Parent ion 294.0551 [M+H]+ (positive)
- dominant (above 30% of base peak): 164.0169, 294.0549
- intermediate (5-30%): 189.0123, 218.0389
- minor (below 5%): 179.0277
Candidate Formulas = C8H14ClF2NO6 (+0.2 ppm), C12H11N3O4S (+2.7 ppm), C14H13Cl2N3 (-2.8 ppm), C9H9F6NO3 (-2.9 ppm), C11H14Cl2FN3O (-6.7 ppm); 54 CHNOPSFCl formulas within 10 ppm
Formula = C12H11N3O4S
Precursor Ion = C12H12N3O4S+
Fragments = 218.0389 C10H8N3OS+, 164.0169 C8H6NOS+
Groups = methoxy; furan; thiazole
Name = 3-{[2-(furan-3-yl)-1,3-thiazol-4-yl]methyl}-5-(methoxymethyl)-2,3-dihydro-1,3,4-oxadiazol-2-one
Smiles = COCc1nn(Cc2csc(-c3ccoc3)n2)c(=O)o1
Instrument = Bruker timsTOF Pro 2
Collision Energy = 20 eV
Ccs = 163.1
